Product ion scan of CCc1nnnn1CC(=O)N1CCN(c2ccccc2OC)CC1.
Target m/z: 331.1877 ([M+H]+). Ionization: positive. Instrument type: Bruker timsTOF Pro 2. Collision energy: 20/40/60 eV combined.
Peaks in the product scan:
120.046 17, 121.055 13, 132.070 16, 134.061 21, 136.077 25, 150.092 25, 162.093 16, 163.088 13
174.087 12, 175.088 14, 189.103 52, 190.111 64, 191.119 100, 203.118 12, 246.160 15, 248.140 16
275.187 16, 303.182 12, 331.188 14
